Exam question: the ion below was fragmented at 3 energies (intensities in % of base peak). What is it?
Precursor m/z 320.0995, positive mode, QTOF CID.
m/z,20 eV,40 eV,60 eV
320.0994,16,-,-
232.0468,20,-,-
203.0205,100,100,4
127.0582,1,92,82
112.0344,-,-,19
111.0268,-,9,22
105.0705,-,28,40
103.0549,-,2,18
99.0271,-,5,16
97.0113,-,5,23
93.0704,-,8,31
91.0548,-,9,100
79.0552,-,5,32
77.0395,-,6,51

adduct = [M+H]+
formula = C13H21NO4S2
smiles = CC(C)(C)c1ccc(S(=O)(=O)NCC2(CO)COC2)s1
